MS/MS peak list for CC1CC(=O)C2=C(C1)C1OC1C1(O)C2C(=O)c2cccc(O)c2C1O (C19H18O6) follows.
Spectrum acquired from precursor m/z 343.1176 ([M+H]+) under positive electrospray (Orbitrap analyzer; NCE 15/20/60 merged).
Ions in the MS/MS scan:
abundant: 149.023 [C8H5O3+] 177.091 [C11H13O2+] 283.097 [C17H15O4+] 325.107 [C19H17O5+]
less abundant: 65.038 [C5H5+] 69.033 [C4H5O+] 107.049 [C7H7O+] 121.028 [C7H5O2+] 279.102 [C18H15O3+] 297.113 [C18H17O4+] 307.097 [C19H15O4+]
